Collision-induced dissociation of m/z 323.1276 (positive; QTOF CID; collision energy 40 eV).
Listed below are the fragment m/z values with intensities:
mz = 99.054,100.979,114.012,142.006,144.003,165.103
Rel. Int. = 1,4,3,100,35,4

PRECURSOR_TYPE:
[M+H]+
From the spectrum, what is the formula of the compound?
C15H19ClN4O2
Structure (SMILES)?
Cc1nnc(CC2CCC(NC(=O)c3cc(Cl)cn3C)C2)o1
